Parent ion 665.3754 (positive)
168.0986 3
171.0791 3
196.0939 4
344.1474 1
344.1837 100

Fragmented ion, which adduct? [2M+Na]+. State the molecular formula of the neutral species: C18H27NO4. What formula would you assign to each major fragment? 344.1837 C18H27NNaO4+, 196.0939 C8H15NNaO3+, 171.0791 C10H12NaO+, 168.0986 C7H15NNaO2+. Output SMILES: COCC1CN(C(=O)C(C)(O)C(C)c2ccccc2)CC(C)O1. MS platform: Bruker timsTOF Pro 2. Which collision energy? 20/40/60 eV combined. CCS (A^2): 261.6.
